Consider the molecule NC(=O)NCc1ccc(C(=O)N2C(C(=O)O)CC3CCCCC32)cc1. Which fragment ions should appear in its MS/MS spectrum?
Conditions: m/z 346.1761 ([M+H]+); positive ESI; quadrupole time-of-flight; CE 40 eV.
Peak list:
S (above 30% of base peak): [132.045 [C8H6NO+], 160.040 [C9H6NO2+], 177.066 [C9H9N2O2+]]
M (5-30%): [124.112 [C8H14N+]]
W (below 5%): [89.039 [C7H5+], 104.050 [C7H6N+], 106.066 [C7H8N+], 134.060 [C8H8NO+]]
